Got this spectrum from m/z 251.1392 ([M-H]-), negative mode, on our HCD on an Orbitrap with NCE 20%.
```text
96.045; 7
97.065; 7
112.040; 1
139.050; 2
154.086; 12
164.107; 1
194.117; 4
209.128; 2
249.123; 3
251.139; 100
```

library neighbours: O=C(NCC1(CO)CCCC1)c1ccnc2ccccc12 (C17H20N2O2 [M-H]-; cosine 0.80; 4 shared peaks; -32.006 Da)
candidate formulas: C8H21ClN6O (-0.2 ppm), C7H21N6O2P (+0.5 ppm), C11H22F2N2S (-2.8 ppm), C13H20N2O3 (-3.6 ppm); 5 CHNOPSFCl formulas within 5 ppm
formula: C13H20N2O3
fragments: 154.086 C8H12NO2-, 97.065 C6H9O-, 96.045 C5H6NO-
smiles: Cc1noc(C)c1C(=O)NCC1(CO)CCCC1
